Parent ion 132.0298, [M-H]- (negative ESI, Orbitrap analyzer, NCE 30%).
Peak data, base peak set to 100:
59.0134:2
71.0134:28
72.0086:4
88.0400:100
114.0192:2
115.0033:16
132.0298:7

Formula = C4H7NO4
Class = Carboxylic acids and derivatives / Amino acids, peptides, and analogues
Smiles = NC(CC(=O)O)C(=O)O
